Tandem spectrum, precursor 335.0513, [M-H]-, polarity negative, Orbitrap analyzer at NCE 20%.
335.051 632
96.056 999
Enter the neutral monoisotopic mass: 336.0586. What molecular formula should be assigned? C14H17BrN4O. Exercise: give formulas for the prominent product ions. 96.056 C4H6N3-. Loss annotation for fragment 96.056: C10H10BrNO. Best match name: N-(4-bromophenyl)-3-(3,5-dimethyl-1H-1,2,4-triazol-1-yl)-2-methylpropanamide. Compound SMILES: Cc1nc(C)n(CC(C)C(=O)Nc2ccc(Br)cc2)n1.
